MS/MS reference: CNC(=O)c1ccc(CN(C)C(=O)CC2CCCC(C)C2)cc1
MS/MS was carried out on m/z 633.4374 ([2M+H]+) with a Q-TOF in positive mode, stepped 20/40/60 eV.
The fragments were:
317.223 100
148.076 20
120.081 4
286.180 3
